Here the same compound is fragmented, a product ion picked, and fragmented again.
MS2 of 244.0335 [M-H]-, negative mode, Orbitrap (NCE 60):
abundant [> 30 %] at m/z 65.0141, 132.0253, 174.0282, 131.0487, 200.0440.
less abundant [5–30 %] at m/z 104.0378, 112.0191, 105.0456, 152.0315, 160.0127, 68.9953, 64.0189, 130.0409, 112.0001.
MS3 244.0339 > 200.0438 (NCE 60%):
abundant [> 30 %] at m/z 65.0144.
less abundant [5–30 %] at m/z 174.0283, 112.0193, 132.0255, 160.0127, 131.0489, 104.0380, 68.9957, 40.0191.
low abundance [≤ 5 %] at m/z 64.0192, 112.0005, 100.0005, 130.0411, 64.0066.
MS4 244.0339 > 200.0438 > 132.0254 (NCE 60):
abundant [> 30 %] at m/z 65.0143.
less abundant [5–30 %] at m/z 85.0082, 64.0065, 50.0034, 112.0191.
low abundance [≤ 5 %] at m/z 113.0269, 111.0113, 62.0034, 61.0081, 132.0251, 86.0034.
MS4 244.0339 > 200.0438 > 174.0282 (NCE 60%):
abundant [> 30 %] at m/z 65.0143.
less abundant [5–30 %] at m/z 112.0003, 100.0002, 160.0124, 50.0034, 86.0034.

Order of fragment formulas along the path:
C9H5F3N3O2- -(CO2)-> C8H5F3N3- -(C2H2)-> C6H3F3N3-
What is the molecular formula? C9H6F3N3O2. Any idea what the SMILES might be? Cc1cc(C(=O)O)n2nc(C(F)(F)F)cc2n1. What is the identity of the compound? 5-methyl-2-(trifluoromethyl)pyrazolo[1,5-a]pyrimidine-7-carboxylic acid.
